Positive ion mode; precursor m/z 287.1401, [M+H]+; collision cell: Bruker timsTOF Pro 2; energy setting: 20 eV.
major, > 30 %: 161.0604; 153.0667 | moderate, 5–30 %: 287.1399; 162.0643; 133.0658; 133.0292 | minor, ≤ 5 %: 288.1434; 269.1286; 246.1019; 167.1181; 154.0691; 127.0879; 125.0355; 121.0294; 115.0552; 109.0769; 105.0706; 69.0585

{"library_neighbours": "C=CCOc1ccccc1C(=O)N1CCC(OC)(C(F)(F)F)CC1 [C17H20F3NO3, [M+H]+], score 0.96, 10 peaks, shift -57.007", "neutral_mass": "286.1317", "formula": "C16H18N2O3", "fragments": "161.0604 C10H9O2+; 153.0667 C7H9N2O2+; 133.0658 C9H9O+; 133.0292 C8H5O2+; 127.0879 C6H11N2O+; 125.0355 C5H5N2O2+; 121.0294 C7H5O2+", "smiles": "C=CCOc1ccccc1C(=O)N1CCC(O)(CC#N)C1"}
